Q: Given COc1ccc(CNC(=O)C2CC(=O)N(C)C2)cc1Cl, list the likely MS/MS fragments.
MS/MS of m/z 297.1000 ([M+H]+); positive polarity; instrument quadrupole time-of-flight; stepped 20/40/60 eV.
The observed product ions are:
tall (>30%): [155.0264]
medium (5-30%): [77.0399,105.0343]
Collision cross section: 169.6
